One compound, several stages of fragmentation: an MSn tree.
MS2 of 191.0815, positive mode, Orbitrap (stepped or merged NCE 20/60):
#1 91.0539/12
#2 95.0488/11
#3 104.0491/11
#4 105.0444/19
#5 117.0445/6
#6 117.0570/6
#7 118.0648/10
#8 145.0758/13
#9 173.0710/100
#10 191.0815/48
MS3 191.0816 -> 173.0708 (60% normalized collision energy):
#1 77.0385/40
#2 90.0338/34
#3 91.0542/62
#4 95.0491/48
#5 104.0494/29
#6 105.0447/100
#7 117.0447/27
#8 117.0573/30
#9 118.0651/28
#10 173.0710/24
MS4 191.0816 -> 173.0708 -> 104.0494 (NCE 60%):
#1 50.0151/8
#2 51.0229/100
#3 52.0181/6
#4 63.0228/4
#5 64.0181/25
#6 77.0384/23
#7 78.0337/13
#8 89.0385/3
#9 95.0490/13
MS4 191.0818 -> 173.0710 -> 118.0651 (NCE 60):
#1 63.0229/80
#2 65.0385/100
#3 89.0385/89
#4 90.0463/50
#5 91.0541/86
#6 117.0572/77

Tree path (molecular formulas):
C10H11N2O2+ -(H2O)-> C10H9N2O+ -(C2HNO)-> C8H8N+
{"adduct": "[M+H]+", "formula": "C10H10N2O2", "smiles": "Cc1cc(C)n2ccc(C(=O)O)c2n1"}
